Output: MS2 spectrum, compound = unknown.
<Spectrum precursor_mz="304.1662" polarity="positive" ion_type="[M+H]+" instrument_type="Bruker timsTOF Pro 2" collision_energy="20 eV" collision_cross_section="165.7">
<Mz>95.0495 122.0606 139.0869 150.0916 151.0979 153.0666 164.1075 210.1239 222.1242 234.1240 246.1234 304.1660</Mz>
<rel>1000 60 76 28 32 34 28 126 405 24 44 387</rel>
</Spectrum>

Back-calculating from [M+H]+, 304.1662 - 1.0073 yields a neutral mass of 303.1589 Da.
The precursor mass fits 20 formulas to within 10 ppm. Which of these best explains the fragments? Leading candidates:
C9H21N9OS -0.2 ppm, 96%
C16H21N3O3 +2.1 ppm, 98%
C11H22ClN7O +4.9 ppm, 100%
C10H22N7O2P +5.5 ppm, 100%
C9H18FN9O2 +7.2 ppm, 100%
Rather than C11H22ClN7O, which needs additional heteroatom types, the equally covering C16H21N3O3 is selected (+2.1 ppm, RDBE 8).
Key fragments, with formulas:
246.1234 C13H16N3O2+, loss of C3H6O
222.1242 C11H16N3O2+, loss of C5H6O
210.1239 C10H16N3O2+, loss of C6H6O
122.0606 C7H8NO+, loss of C9H14N2O2
95.0495 C6H7O+, loss of C10H15N3O2
Verdict: 6-({cyclopropyl[(5-methylfuran-2-yl)methyl]amino}methyl)-1,3-dimethyl-1,2,3,4-tetrahydropyrimidine-2,4-dione, formula C16H21N3O3, SMILES Cc1ccc(CN(Cc2cc(=O)n(C)c(=O)n2C)C2CC2)o1.
